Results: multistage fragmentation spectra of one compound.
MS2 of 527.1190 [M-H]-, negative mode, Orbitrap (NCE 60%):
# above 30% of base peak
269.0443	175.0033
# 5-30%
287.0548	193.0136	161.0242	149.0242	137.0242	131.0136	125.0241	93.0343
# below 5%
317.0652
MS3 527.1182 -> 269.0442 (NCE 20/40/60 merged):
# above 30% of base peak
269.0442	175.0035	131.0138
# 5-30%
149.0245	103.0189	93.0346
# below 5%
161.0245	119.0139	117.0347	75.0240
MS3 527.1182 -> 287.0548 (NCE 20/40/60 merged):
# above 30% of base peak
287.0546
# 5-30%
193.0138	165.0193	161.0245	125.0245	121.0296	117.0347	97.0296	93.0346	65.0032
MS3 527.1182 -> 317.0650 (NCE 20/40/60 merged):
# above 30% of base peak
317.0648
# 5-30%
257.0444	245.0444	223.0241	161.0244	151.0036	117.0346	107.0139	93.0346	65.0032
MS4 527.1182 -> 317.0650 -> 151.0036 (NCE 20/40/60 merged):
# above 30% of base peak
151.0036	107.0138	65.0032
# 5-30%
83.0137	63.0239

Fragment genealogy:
C26H23O12- -(C11H14O7)-> C15H9O5-
C26H23O12- -(C11H12O6)-> C15H11O6-
C26H23O12- -(C10H10O5)-> C16H13O7- -(C9H10O3)-> C7H3O4-
FORMULA	C26H24O12
CLASS	Carbohydrates and carbohydrate conjugates
SMILES	O=C(OC1C(c2c(O)cc(O)c(C(=O)c3ccc(O)cc3)c2O)OC(CO)C(O)C1O)c1ccc(O)cc1
